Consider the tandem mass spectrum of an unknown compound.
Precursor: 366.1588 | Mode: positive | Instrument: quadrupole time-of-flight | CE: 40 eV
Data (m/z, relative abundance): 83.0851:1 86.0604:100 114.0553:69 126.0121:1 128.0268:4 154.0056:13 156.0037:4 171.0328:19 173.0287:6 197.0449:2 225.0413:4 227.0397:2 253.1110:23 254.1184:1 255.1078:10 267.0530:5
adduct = [M+H]+
neutral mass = 365.1506
formula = C18H24ClN3O3
rdbe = 8
smiles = C1CCCCC1NC(=O)c1cc(NC(=O)CN(C)C(C)=O)ccc1Cl
name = 2-chloro-N-cyclohexyl-5-[2-(N-methylacetamido)acetamido]benzamide
